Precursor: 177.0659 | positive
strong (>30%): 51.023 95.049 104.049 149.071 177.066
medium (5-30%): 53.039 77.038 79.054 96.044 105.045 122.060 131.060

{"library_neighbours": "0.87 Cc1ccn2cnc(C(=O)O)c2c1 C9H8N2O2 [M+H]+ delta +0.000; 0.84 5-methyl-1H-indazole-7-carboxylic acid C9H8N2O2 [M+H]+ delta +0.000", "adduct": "[M+H]+", "candidate_formulas": "C9H8N2O2 (+0.3 ppm)", "formula": "C9H8N2O2", "fragments": "149.071 C8H9N2O+, 131.060 C8H7N2+", "neutral_losses": "CO (carbon monoxide) to 149.071, CH2O2 (formic acid (or H2O + CO)) to 131.060", "groups": "carboxylic acid; pyridine; imidazole", "smiles": "Cc1ccn2cc(C(=O)O)nc2c1", "instrument": "Orbitrap ID-X, MSn scans merged into one pseudo-MS2", "collision_energy": "NCE 20/40/45/60 merged"}
